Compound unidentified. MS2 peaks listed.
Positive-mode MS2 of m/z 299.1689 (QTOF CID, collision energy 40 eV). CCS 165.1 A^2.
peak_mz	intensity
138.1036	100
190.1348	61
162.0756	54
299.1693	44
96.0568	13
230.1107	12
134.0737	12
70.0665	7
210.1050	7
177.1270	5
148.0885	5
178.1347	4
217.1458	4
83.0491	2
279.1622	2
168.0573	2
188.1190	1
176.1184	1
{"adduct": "[M+H]+", "neutral_mass": "298.1605", "precursor_ion": "C14H21F2N4O+", "fragments": "70.0665 C4H8N+", "diagnostic_ions": "70.0665 = pyrrolinium (proline/pyrrolidine immonium)", "formula": "C14H20F2N4O", "rdbe": "6", "groups": "amide; pyrrolidine", "smiles": "CC(F)(F)C(=O)N1CCCC1c1nnc2n1CCCCC2"}
